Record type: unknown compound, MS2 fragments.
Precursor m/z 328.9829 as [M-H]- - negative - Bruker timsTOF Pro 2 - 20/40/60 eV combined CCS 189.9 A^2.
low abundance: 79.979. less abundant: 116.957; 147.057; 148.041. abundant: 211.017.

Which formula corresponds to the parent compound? C12H11ClN2O3S2. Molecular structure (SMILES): Cc1ccc(NC(=O)c2sccc2Cl)cc1S(N)(=O)=O.
